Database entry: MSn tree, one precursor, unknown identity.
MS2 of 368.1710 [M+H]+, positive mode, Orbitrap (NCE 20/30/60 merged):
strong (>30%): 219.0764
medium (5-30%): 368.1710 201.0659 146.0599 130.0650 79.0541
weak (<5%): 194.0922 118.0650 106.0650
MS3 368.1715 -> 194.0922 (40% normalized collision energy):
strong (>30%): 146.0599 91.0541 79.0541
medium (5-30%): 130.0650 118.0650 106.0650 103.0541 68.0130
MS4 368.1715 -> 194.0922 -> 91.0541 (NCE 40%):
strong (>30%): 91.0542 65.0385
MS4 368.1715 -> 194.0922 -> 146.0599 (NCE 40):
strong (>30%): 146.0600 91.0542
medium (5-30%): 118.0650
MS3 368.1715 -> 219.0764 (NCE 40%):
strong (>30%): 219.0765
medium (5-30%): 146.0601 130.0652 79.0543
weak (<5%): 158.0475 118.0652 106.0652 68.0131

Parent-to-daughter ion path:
C19H22N5O3+ -(C10H10N2O)-> C9H12N3O2+ -(C2H5N3O2)-> C7H7+
C19H22N5O3+ -(C10H10N2O)-> C9H12N3O2+ -(H4N2O)-> C9H8NO+
Elemental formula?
C19H21N5O3
Structure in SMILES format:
Cc1ccc(-n2[nH]c(C(=O)N3CCC(c4nc(C)no4)CC3)cc2=O)cc1
